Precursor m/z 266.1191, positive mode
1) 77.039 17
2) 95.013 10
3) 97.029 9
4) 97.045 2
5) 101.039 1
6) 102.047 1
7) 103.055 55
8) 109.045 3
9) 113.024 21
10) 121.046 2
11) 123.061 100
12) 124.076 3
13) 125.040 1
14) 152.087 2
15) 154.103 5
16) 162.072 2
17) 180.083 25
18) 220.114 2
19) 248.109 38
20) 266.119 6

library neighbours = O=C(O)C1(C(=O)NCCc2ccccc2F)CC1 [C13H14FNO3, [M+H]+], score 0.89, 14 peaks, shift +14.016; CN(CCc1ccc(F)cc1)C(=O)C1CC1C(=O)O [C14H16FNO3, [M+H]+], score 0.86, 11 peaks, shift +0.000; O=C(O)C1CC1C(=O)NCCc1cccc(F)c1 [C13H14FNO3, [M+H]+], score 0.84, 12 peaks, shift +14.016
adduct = [M+H]+
formula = C14H16FNO3
precursor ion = C14H17FNO3+
fragments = 248.109 C14H15FNO2+; 180.083 C10H11FNO+; 154.103 C9H13FN+; 123.061 C8H8F+; 113.024 C5H5O3+; 103.055 C8H7+; 97.029 C5H5O2+; 95.013 C5H3O2+
neutral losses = H2O (water) to 248.109
groups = carboxylic acid, amide, benzene ring, aryl fluoride
smiles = CN(CCc1ccc(F)cc1)C(=O)C1(C(=O)O)CC1
instrument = Bruker timsTOF Pro 2
collision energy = stepped 20/40/60 eV
ccs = 154.3
